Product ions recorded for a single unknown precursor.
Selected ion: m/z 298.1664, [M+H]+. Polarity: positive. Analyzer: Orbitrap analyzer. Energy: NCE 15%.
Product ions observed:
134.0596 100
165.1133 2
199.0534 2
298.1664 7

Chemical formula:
C16H19N5O
Which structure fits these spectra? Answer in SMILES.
c1nccnc1N1CCN(C(=O)c2ccccc2NC)CC1
